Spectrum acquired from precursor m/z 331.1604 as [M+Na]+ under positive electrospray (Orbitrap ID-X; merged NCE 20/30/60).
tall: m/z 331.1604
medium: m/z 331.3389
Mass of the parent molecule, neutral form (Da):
308.1712
Which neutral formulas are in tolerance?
C14H23F3N2O2 (+0.1 ppm), C12H20N8O2 (+0.8 ppm), C15H27F2O2P (-1.6 ppm), C12H28N4OS2 (+2.4 ppm); 10 CHNOPSFCl formulas within 5 ppm
Proposed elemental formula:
C14H23F3N2O2
